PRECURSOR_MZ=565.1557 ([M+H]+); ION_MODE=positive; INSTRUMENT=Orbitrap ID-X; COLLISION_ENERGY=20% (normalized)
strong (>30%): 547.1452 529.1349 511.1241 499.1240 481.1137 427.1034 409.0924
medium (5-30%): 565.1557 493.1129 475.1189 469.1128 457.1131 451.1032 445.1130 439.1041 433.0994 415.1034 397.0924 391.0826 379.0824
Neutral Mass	564.1479
Precursor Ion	C26H29O14+
Fragments	529.1349 C26H25O12+; 427.1034 C22H19O9+; 409.0924 C22H17O8+
Neutral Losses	H4O2 (two waters) to 529.1349
Formula	C26H28O14
Class	Phenylpropanoids and polyketides > Flavonoids > Flavonoid glycosides
Smiles	O=c1cc(-c2ccc(O)cc2)oc2c(C3OC(CO)C(O)C(O)C3O)c(O)c(C3OCC(O)C(O)C3O)c(O)c12
Name	Corymboside
Reported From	Passiflora incarnata, Vicia faba, Vitex polygama, Trigonella foenum-graecum, among others
